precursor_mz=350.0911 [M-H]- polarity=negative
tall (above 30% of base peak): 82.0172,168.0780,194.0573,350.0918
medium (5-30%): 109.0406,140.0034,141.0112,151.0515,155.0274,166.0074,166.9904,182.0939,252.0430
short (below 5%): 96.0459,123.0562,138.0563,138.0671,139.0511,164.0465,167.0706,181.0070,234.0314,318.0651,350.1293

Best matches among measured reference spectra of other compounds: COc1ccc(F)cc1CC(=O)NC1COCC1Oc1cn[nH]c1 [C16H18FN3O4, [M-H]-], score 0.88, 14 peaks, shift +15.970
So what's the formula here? C16H18ClN3O4
Exercise: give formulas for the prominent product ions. 194.0573 C8H8N3O3-, 182.0939 C8H12N3O2-, 168.0780 C7H10N3O2-, 166.9904 C8H4ClO2-, 155.0274 C8H8ClO-, 151.0515 C7H7N2O2-, 141.0112 C7H6ClO-, 109.0406 C5H5N2O-
Please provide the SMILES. COc1cccc(Cl)c1CC(=O)NC1COCC1Oc1cn[nH]c1
MS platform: Bruker timsTOF Pro 2
Collision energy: 20/40/60 eV combined
CCS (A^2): 174.9
